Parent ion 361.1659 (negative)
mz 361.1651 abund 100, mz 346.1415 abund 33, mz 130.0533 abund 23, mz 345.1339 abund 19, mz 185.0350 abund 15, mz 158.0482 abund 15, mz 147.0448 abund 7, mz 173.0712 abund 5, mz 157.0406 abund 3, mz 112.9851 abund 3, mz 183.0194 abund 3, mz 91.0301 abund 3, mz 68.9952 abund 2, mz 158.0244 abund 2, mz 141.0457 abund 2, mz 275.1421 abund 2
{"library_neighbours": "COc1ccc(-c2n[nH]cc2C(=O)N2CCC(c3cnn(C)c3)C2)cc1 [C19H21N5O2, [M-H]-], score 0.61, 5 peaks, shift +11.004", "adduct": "[M-H]-", "candidate_formulas": "C13H26N6O4S (-1.2 ppm), C15H29F3O4S (-1.9 ppm), C17H27FO7 (-2.5 ppm), C21H22N4O2 (-3.0 ppm), C15H26F4O5 (+4.3 ppm); 36 CHNOPSFCl formulas within 5 ppm", "formula": "C21H22N4O2", "neutral_losses": "CH3 (a methyl radical) to 346.1415", "class": "Organoheterocyclic compounds > Azoles > Pyrazoles", "groups": "amide; methoxy; secondary amine; benzene ring; pyrazole", "smiles": "COc1cc(-c2cn[nH]c2)ccc1C(=O)Nc1ccc2c(c1)CCNCC2", "name": "Melk-ti", "instrument": "Orbitrap ID-X, MSn scans merged into one pseudo-MS2", "collision_energy": "merged NCE 20/40/45/60"}
